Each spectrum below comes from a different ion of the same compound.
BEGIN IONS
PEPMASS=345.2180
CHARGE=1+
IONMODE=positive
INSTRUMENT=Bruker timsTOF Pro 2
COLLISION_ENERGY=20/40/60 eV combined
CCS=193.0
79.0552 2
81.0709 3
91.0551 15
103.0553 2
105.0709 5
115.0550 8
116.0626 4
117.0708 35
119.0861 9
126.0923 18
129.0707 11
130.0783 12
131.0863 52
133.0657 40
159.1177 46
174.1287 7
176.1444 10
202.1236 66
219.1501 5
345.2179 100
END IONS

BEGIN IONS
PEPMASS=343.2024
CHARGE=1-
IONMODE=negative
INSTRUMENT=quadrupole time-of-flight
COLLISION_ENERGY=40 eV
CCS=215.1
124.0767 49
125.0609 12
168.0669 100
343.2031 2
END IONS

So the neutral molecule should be 344.2107 from 345.2180 as [M+H]+; 344.2097 from 343.2024 as [M-H]-.
Q: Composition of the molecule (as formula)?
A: C20H28N2O3
Q: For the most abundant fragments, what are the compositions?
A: from the [M-H]- precursor, 168.0669 C8H10NO3-, 125.0609 C7H9O2-, 124.0767 C7H10NO-
Q: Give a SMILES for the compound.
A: CCc1ccc(C2CCN(C(=O)NC3CCC(C(=O)O)CC3)C2)cc1
